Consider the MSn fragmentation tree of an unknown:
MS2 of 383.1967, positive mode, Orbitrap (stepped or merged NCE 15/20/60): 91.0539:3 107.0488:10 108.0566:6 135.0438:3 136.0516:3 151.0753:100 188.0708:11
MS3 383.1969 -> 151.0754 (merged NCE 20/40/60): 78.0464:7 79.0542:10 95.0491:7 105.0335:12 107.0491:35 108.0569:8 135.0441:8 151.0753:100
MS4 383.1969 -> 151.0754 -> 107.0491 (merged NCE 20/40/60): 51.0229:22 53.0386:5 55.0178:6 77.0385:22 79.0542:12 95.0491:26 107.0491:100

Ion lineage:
C22H27N2O4+ -(C13H16N2O2)-> C9H11O2+ -(C2H4O)-> C7H7O+
ADDUCT	[M+H]+
FORMULA	C22H26N2O4
SMILES	c1(OC)cc(CN(CC)C(=O)c2ccc3c(c2)CCCC(=O)N3)ccc1OC
